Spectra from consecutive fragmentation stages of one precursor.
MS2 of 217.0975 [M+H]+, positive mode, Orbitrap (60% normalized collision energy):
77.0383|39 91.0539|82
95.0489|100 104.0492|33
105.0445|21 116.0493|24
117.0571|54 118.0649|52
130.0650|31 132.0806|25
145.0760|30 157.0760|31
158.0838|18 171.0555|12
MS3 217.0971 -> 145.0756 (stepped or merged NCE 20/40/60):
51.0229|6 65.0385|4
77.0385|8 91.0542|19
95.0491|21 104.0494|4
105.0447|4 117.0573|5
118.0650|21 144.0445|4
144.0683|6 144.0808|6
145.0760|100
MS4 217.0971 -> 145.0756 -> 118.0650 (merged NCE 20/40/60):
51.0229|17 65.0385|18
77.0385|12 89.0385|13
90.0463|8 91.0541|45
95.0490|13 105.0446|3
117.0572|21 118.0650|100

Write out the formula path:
C12H13N2O2+ -(C3H4O2)-> C9H9N2+ -(CHN)-> C8H8N+
formula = C12H12N2O2
smiles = OC(=O)c1cnn(-c2ccccc2)c1CC
